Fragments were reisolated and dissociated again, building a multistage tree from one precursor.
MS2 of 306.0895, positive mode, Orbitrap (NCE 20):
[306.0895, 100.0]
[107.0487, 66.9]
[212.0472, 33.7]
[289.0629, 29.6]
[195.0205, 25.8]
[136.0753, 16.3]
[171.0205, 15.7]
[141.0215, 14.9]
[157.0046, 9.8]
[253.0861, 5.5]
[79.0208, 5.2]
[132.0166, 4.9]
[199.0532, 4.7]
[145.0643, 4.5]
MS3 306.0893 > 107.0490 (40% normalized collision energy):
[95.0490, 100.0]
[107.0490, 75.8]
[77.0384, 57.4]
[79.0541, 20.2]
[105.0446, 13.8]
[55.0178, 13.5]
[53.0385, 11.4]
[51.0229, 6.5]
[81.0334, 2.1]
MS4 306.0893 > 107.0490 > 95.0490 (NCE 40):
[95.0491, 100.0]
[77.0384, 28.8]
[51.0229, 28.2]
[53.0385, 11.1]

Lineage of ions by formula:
C16H17ClNO3+ -(C9H10ClNO2)-> C7H7O+ -(C)-> C6H7O+
1. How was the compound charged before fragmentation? [M+H]+
2. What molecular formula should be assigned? C16H16ClNO3
3. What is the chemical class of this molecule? Organoheterocyclic compounds / Benzazepines
4. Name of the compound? fenoldopam
5. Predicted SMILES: Oc1ccc(C2CNCCc3c2cc(O)c(O)c3Cl)cc1
